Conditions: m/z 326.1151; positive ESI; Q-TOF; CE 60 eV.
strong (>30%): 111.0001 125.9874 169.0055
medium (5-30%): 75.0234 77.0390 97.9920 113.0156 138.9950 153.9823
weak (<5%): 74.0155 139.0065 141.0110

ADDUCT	[M+H]+
PRECURSOR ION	C16H21ClNO4+
DIAGNOSTIC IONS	77.0390 = phenyl
FORMULA	C16H20ClNO4
GROUPS	carboxylic acid, amide, methoxy, benzene ring, piperidine, aryl chloride
SMILES	COc1cc(Cl)ccc1C(=O)N1CCCC(CCC(=O)O)C1
NAME	3-[1-(4-chloro-2-methoxybenzoyl)piperidin-3-yl]propanoic acid
